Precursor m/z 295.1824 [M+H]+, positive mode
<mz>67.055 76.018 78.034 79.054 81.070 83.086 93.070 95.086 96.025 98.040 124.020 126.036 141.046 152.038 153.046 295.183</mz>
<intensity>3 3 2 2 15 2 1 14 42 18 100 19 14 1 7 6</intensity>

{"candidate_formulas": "C9H23FN8S (+0.3 ppm), C16H23FN2O2 (+2.6 ppm), C14H28FO3P (-3.0 ppm), C11H24ClFN6 (+5.5 ppm), C9H20F2N8O (+7.9 ppm); 14 CHNOPSFCl formulas within 10 ppm", "formula": "C16H23FN2O2", "fragments": "126.036 C6H5FNO+, 124.020 C6H3FNO+, 96.025 C5H3FN+", "groups": "amide; alcohol; pyridine; aryl fluoride", "smiles": "O=C(NCC(CO)CC1CCCCC1)c1cncc(F)c1", "instrument": "Bruker timsTOF Pro 2", "collision_energy": "40 eV", "ccs": "182.8"}
